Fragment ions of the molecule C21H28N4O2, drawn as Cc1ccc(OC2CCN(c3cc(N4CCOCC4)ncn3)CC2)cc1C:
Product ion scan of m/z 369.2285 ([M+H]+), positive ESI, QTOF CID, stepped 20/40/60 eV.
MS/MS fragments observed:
137.0810 = 29 C6H9N4+ | 148.0785 = 35 | 149.0828 = 31 C7H9N4+ | 163.1002 = 25 | 165.0914 = 30 | 179.1055 = 23 | 192.1148 = 30 C10H14N3O+ | 193.1097 = 247 C9H13N4O+ | 206.1188 = 60 | 207.1251 = 55 C10H15N4O+ | 219.1253 = 100 C11H15N4O+ | 233.1406 = 62 C12H17N4O+ | 247.1564 = 191 C13H19N4O+ | 369.2305 = 999 C21H29N4O2+
